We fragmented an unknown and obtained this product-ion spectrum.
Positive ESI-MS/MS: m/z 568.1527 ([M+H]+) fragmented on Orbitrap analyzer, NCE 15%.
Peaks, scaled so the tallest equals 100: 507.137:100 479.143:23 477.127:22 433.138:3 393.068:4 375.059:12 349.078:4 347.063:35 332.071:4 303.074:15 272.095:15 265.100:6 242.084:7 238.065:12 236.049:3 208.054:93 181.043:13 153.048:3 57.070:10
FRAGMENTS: 507.137 C22H27N4O6S2+; 347.063 C15H15N4O2S2+; 208.054 C9H10N3OS+
FORMULA: C23H29N5O8S2
RDBE: 12
SMILES: C1SC2C(NC(=O)C(=CCC)c3csc(N)n3)C(=O)N2C(C(=O)OCOC(=O)C(C)(C)C)=C1COC(N)=O
NAME: Cefcapene pivoxil
